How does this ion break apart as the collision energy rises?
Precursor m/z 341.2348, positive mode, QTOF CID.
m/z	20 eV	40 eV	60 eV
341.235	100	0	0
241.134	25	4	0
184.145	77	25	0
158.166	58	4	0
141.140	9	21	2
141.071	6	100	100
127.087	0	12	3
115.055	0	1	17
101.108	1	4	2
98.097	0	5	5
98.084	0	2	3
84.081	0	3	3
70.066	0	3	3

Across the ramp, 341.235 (C20H29N4O+) is the base peak at the low end and 141.071 (C11H9+) at the high end.
Question: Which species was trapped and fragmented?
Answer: [M+H]+
Question: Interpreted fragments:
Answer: 241.134 C15H17N2O+; 184.145 C9H18N3O+; 158.166 C8H20N3+; 141.140 C8H17N2+; 141.071 C11H9+; 127.087 C6H11N2O+
Question: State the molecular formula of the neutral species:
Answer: C20H28N4O
Question: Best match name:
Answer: 3-[1-(4-methylpiperazin-1-yl)propan-2-yl]-1-[(naphthalen-1-yl)methyl]urea
Question: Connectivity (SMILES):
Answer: CC(CN1CCN(C)CC1)NC(=O)NCc1cccc2ccccc12
